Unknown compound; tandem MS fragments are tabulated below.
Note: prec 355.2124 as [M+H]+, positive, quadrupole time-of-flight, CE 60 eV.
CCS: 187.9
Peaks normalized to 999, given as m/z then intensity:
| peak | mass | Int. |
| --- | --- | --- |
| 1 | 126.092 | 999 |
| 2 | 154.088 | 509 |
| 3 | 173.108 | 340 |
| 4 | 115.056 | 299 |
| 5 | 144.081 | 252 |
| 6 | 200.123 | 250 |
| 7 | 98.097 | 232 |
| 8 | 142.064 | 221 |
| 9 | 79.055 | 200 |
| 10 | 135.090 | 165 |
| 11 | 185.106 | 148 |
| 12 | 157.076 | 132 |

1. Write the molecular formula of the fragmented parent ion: C20H27N4O2+
2. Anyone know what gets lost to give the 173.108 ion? C9H14N2O2
3. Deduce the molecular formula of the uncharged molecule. C20H26N4O2
4. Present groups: amide; lactam; aniline nitrogen; benzene ring; pyridine
5. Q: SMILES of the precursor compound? CN(C)c1cc(CNC(=O)CC2CCCCNC2=O)c2ccccc2n1
